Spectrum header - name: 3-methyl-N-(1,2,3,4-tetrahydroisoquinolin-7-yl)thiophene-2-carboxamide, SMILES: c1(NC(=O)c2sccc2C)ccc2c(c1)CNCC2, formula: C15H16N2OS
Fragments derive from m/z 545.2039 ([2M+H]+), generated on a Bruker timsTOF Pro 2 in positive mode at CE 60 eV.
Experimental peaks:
mz: 125.007 | ab: 100
mz: 133.066 | ab: 86
mz: 133.075 | ab: 24
mz: 151.122 | ab: 9
CCS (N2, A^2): 228.7
